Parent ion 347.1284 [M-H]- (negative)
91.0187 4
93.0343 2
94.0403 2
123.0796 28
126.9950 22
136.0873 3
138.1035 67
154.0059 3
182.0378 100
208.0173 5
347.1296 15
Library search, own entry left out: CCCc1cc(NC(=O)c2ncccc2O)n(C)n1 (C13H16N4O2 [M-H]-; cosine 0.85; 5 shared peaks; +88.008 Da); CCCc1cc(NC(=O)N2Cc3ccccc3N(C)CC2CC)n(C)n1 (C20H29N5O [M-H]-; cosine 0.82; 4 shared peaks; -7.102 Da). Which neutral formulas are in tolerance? C17H21ClN4O2 (+1.1 ppm), C16H22F2O6 (-8.0 ppm), C15H20ClF3N4 (+8.1 ppm); 81 CHNOPSFCl formulas within 10 ppm. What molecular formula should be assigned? C17H21ClN4O2. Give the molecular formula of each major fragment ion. 208.0173 C10H7ClNO2-, 182.0378 C9H9ClNO-, 138.1035 C7H12N3-, 126.9950 C6H4ClO-, 91.0187 C6H3O-. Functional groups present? urea, benzene ring, pyrazole, aryl chloride. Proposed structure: CCCc1cc(NC(=O)NC2CCOc3c(Cl)cccc32)n(C)n1. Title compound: 1-(8-chloro-3,4-dihydro-2H-1-benzopyran-4-yl)-3-(1-methyl-3-propyl-1H-pyrazol-5-yl)urea. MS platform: Bruker timsTOF Pro 2. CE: 20/40/60 eV combined. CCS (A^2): 193.8.
